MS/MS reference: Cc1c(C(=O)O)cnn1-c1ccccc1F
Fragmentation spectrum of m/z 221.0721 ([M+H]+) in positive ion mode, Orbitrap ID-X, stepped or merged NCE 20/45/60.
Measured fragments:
major (above 30% of base peak):
136.056	221.072 [C11H10FN2O2+]
moderate (5-30%):
103.054	109.045 [C7H6F+]	113.039	123.035	130.065	135.048	177.082 [C10H10FN2+]
minor (below 5%):
56.049	122.040	137.051	142.052 [C9H6N2+]	148.056	150.071	160.043 [C9H5FN2+]
